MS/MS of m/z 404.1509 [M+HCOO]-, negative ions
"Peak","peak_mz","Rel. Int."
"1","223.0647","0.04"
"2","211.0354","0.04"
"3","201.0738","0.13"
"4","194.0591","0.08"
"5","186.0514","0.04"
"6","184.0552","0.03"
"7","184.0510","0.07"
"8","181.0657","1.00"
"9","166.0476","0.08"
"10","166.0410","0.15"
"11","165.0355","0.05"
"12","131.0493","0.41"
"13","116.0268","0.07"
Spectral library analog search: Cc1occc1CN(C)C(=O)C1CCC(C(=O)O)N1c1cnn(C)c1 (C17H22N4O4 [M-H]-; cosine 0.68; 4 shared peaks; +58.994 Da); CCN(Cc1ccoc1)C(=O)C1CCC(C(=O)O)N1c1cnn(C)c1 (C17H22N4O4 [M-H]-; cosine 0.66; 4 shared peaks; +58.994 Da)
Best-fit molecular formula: C20H22FNO4
DBE: 10
Canonical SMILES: COc1ccc(-c2ccc(C(=O)NCC3(O)CCOCC3)c(F)c2)cc1
Which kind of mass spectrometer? Bruker timsTOF Pro 2
Which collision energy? 60 eV
Collision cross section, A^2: 204.8
